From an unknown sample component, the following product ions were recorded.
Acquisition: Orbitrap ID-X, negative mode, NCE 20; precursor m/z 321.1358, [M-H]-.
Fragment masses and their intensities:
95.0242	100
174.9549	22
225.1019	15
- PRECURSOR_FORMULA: C18H17N4O2-
- Give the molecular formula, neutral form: C18H18N4O2
- Annotation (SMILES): O=C(c1cc2ccccc2[nH]1)N1CCCC(Oc2cnccn2)C1
